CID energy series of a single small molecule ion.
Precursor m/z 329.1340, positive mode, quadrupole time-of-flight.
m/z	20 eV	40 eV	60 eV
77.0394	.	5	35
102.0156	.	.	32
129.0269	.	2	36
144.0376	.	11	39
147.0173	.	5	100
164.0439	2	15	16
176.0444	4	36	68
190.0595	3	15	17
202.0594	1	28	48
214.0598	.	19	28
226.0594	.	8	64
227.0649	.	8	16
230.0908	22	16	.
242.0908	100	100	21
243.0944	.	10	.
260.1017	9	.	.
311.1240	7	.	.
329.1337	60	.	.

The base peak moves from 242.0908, C11H11F3N3+, at the lowest energy to 147.0173, C5H2F3N2+, at the highest.
Adduct	[M+H]+
Formula	C13H15F3N6O
Smiles	OC1(Cn2ccnn2)CCCN(c2nccc(C(F)(F)F)n2)C1
